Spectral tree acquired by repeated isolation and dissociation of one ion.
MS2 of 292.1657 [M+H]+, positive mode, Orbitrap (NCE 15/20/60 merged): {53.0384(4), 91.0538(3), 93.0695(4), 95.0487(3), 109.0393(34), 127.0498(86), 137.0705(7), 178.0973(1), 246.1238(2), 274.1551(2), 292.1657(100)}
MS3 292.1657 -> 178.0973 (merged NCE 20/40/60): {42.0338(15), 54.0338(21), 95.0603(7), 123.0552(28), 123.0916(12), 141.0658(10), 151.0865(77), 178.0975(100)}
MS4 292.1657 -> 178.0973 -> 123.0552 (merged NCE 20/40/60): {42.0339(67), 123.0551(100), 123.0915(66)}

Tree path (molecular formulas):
C15H22N3O3+ -(C6H10O2)-> C9H12N3O+ -(C3H5N)-> C6H7N2O+
Identify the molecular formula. C15H21N3O3. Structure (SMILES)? CCn1nc(C)cc1C(=O)N1CCC2(CC1)CC2C(=O)O.
